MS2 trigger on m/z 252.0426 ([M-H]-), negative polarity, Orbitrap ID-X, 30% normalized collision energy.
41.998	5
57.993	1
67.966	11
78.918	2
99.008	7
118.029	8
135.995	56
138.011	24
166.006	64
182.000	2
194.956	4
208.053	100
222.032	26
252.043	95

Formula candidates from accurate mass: C7H13Cl2N5O (+0.6 ppm), C6H13ClN5O2P (+1.3 ppm), C7H12ClF4NO2 (+2.4 ppm), C12H12ClNO3 (-2.7 ppm), C6H12F4NO3P (+3.1 ppm); 12 CHNOPSFCl formulas within 5 ppm. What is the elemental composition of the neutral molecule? C12H12ClNO3. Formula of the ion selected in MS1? C12H11ClNO3-. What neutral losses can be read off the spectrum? CH2O (formaldehyde) to 222.032, CO2 (carbon dioxide) to 208.053. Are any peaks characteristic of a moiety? 41.998 = cyanate. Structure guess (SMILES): O=C(O)C1CC(=O)N(Cc2ccc(Cl)cc2)C1.
